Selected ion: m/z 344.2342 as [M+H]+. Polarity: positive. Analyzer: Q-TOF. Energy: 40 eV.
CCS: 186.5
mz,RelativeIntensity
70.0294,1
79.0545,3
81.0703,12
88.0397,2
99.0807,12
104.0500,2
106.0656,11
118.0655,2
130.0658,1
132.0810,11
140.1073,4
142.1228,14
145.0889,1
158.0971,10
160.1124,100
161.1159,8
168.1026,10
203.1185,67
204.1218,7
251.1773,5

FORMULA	C20H29N3O2
GROUPS	aniline nitrogen, urea, benzene ring, piperidine, morpholine
SMILES	O=C(NC1CCN(c2ccccc2)CC1)N1CCOC2(CCCC2)C1
